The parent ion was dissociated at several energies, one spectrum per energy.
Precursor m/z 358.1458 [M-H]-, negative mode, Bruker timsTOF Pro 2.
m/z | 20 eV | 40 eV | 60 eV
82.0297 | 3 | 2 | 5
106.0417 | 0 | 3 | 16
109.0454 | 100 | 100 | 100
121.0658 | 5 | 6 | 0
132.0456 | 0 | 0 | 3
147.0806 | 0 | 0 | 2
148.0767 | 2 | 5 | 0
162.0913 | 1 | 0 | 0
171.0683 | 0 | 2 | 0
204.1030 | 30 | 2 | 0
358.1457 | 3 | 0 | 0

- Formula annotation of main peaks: 204.1030 C12H14NO2-; 109.0454 C7H6F-; 106.0417 C7H6O-
- Formula: C20H22FNO4
- Compound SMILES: COc1cccc(C(C(=O)O)N2CCC(O)(Cc3ccc(F)cc3)C2)c1
- Title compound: 2-{3-[(4-fluorophenyl)methyl]-3-hydroxypyrrolidin-1-yl}-2-(3-methoxyphenyl)acetic acid
